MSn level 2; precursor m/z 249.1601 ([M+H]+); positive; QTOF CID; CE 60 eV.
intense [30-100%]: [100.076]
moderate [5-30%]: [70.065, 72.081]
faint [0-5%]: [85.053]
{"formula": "C14H20N2O2", "smiles": "Cc1ccc(C)c(NC(=O)CN2CCOCC2)c1"}
